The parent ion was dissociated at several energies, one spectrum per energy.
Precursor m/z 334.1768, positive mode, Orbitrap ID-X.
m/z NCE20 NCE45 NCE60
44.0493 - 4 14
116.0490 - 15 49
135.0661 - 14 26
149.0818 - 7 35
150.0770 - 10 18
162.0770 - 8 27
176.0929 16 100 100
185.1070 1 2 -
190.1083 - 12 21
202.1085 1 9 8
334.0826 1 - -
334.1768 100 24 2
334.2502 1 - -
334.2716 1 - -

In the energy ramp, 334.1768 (C18H20N7+) starts as the base peak and 176.0929 (C8H10N5+) ends as it.
1. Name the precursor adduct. [M+H]+
2. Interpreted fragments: 190.1083 C9H12N5+; 176.0929 C8H10N5+; 162.0770 C7H8N5+; 150.0770 C6H8N5+; 135.0661 C6H7N4+; 116.0490 C8H6N+; 44.0493 C2H6N+
3. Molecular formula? C18H19N7
4. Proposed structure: Cn1cnc2ncnc(N3CCN(Cc4ccc(C#N)cc4)CC3)c21
